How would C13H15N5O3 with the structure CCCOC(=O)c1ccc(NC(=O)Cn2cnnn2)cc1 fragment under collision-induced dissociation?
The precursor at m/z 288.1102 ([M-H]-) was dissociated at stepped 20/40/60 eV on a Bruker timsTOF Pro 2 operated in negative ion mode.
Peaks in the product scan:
1) 288.110|0.06 "C13H14N5O3-"
2) 260.105|1.00
3) 218.057|0.06
4) 203.082|0.07
5) 178.087|0.70 "C10H12NO2-"
6) 135.033|0.45
7) 91.043|0.69 "C6H5N-"
Ion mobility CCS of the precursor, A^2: 172.5
